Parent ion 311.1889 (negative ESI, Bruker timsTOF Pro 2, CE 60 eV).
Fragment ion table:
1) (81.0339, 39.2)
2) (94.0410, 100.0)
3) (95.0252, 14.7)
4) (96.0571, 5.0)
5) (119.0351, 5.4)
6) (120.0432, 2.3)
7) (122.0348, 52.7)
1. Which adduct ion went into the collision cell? [M-H]-
2. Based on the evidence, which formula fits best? C18H24N4O
3. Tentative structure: CCCN(C(=O)CCc1nnc[nH]1)C1CCc2ccccc2C1
